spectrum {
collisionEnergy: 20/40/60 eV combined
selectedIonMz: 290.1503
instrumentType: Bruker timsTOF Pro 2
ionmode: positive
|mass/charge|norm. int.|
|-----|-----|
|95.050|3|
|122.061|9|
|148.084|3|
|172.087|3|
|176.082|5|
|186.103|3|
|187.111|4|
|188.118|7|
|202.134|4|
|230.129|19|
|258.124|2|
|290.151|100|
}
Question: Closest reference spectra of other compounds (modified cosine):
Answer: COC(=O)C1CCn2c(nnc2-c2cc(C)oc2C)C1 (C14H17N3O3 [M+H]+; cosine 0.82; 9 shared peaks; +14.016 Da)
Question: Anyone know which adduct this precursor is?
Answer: [M+H]+
Question: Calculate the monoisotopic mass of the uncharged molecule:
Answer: 289.1426
Question: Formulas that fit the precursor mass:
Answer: C15H19N3O3 (+1.3 ppm), C13H24NO4P (-4.4 ppm), C15H19F4N (-8.1 ppm); 19 CHNOPSFCl formulas within 10 ppm
Question: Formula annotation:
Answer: C15H19N3O3
Question: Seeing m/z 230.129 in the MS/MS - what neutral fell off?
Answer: C2H4O2
Question: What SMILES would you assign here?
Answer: COC(=O)C1CCc2nnc(-c3cc(C)oc3C)n2CC1
